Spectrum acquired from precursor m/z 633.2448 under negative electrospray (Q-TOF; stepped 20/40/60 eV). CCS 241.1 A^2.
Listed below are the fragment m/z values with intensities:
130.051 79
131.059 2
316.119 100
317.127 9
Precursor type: [2M-H]-
MolecularFormula: C17H19NO5
Molecular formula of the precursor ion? C34H37N2O10-
Assign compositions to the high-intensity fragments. 316.119 C17H18NO5-, 130.051 C5H8NO3-
Translate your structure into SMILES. C1C(C(=O)O)OCCN1C(=O)Cc1coc2c(C)c(C)ccc12
